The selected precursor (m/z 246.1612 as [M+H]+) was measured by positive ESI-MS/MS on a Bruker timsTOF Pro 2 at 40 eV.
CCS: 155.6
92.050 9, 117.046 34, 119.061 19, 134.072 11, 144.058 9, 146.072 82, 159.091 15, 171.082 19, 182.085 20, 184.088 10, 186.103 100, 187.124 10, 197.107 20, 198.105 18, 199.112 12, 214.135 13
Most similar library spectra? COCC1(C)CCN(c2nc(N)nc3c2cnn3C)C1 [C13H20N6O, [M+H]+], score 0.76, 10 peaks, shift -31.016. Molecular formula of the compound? C14H19N3O. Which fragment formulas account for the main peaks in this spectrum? 197.107 C13H13N2+; 186.103 C11H12N3+; 182.085 C12H10N2+; 146.072 C8H8N3+; 117.046 C7H5N2+. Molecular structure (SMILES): COC1(C)CCCN(c2nc(C)ccc2C#N)C1.
